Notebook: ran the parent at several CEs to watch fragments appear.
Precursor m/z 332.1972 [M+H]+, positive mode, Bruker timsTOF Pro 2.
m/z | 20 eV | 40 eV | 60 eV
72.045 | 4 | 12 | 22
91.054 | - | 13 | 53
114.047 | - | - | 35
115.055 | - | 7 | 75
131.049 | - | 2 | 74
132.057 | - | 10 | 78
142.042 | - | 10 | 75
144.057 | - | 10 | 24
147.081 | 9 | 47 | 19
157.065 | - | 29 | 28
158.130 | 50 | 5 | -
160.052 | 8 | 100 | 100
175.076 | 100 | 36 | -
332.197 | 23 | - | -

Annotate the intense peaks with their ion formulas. 175.076 C11H11O2+, 158.130 C7H16N3O+, 157.065 C11H9O+, 147.081 C10H11O+, 144.057 C8H6N3+, 132.057 C7H6N3+, 131.049 C9H7O+, 115.055 C9H7+. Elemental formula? C18H25N3O3. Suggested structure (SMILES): COc1ccc(C2CC2C(=O)N2CCN(C(=O)N(C)C)CC2)cc1. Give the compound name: rac-4-[(1R,2R)-2-(4-methoxyphenyl)cyclopropanecarbonyl]-N,N-dimethylpiperazine-1-carboxamide.
